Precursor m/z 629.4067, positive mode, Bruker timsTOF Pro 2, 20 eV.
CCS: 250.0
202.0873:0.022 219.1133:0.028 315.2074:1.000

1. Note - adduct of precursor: [2M+H]+
2. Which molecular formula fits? C19H26N2O2
3. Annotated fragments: 315.2074 C19H27N2O2+
4. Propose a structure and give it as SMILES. CCCC1(CNC(=O)c2cccc(CN3CCCC3=O)c2)CC1
